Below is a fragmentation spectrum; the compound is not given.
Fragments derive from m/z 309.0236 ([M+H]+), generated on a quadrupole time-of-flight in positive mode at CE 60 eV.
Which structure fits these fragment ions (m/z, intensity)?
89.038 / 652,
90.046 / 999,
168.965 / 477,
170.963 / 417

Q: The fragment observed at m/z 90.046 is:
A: C7H6+
Q: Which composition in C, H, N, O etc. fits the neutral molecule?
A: C13H13BrN2O2
Q: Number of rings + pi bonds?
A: 8
Q: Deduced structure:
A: O=C1CN(C2CC2)C(=O)N1Cc1cccc(Br)c1
Q: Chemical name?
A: 3-[(3-bromophenyl)methyl]-1-cyclopropylimidazolidine-2,4-dione
